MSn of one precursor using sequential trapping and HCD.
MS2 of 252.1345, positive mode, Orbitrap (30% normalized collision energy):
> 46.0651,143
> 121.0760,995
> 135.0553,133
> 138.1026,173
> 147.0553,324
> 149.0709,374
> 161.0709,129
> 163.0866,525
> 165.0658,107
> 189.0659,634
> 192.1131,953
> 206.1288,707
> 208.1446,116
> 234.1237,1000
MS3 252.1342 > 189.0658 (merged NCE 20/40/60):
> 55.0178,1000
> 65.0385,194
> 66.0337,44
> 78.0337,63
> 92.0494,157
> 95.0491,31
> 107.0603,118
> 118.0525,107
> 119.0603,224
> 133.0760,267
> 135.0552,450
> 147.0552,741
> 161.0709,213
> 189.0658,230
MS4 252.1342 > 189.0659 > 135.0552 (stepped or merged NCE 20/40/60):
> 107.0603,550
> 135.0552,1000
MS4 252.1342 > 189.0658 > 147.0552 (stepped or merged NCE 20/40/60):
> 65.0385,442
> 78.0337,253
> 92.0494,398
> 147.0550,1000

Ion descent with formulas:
C12H18N3O3+ -(C2H9NO)-> C10H9N2O2+ -(C3H2O)-> C7H7N2O+
C12H18N3O3+ -(C2H9NO)-> C10H9N2O2+ -(C2H2O)-> C8H7N2O+
Ionized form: [M+H]+
Formula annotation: C12H17N3O3
Which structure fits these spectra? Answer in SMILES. CCN1C(=O)CCC(C(=O)O)C1c1cnn(C)c1
